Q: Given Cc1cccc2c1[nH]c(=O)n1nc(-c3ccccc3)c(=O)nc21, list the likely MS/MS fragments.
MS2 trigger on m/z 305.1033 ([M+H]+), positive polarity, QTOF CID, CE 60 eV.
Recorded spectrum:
**high (> 30 %)** 77.039 [C6H5+],104.050,131.061
**mid (5–30 %)** 89.039,92.050,118.065,119.060,219.092
